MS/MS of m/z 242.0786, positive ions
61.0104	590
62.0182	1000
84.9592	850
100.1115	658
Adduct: [M+Na]+
Give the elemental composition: C12H13NO3
Instrument: Orbitrap ID-X
CE: NCE 60%
